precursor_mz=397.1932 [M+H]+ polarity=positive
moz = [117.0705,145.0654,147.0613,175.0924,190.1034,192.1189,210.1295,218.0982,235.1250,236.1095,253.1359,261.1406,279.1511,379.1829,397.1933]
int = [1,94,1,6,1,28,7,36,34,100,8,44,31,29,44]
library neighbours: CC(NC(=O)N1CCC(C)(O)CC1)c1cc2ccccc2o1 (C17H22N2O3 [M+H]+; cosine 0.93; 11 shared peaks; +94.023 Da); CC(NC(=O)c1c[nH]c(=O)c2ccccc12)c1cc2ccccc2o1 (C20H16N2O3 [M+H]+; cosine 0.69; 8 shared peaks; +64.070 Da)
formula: C23H25FN2O3
precursor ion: C23H26FN2O3+
fragments: 279.1511 C15H20FN2O2+, 261.1406 C15H18FN2O+, 236.1095 C13H15FNO2+, 235.1250 C13H16FN2O+, 218.0982 C13H13FNO+
smiles: CC(NC(=O)N1CCC(O)(Cc2ccc(F)cc2)CC1)c1cc2ccccc2o1
name: N-[(1R)-1-(1-benzofuran-2-yl)ethyl]-4-[(4-fluorophenyl)methyl]-4-hydroxypiperidine-1-carboxamide
instrument: Bruker timsTOF Pro 2
collision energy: 20 eV
ccs: 201.2
